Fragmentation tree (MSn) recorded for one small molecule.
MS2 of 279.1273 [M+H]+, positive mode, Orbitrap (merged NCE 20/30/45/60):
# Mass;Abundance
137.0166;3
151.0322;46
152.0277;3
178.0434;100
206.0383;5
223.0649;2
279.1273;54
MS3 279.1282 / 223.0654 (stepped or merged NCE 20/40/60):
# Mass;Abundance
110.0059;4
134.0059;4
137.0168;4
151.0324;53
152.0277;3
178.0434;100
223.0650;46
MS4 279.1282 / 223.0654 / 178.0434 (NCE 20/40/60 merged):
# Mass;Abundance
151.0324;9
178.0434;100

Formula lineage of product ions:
C13H19N4OS+, minus C4H8 gives C9H11N4OS+, minus CH3NO gives C8H8N3S+
1. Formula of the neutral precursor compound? C13H18N4OS
2. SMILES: N(c1ncnc2ccsc12)C(C)C(=O)NC(C)(C)C
